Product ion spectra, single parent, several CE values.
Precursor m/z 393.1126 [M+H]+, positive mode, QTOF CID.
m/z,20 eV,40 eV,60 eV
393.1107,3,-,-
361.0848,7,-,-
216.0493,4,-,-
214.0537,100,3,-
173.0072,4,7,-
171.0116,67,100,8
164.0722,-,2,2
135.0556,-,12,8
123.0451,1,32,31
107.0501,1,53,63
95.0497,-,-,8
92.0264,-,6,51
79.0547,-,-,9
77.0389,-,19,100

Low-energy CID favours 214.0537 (C9H12NO3S+), whereas high-energy CID favours 77.0389 (C6H5+).
{"fragments": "214.0537 C9H12NO3S+; 171.0116 C7H7O3S+; 123.0451 C7H7O2+; 107.0501 C7H7O+; 92.0264 C6H4O+; 77.0389 C6H5+", "formula": "C18H20N2O6S", "smiles": "COC(=O)c1ccc(NC(=O)CN(C)S(=O)(=O)c2ccc(OC)cc2)cc1"}
